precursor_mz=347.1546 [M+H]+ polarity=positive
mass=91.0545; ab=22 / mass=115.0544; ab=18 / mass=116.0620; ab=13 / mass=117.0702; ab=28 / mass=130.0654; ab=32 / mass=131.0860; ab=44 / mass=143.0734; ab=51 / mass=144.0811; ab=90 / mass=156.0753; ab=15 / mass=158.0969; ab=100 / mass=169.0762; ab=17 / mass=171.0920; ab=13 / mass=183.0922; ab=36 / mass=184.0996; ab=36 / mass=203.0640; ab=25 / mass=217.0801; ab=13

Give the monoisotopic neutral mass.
346.1463
Molecular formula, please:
C17H22N4O2S
Exercise: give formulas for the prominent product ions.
217.0801 C12H13N2S+; 203.0640 C11H11N2S+; 171.0920 C11H11N2+; 169.0762 C11H9N2+; 91.0545 C7H7+
Structural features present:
amide; thioether; benzene ring; imidazole
2D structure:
CCNC(=O)CNC(=O)CSc1nccn1-c1ccc(C)cc1C
Instrument:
Bruker timsTOF Pro 2
CE:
60 eV
CCS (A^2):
183.2
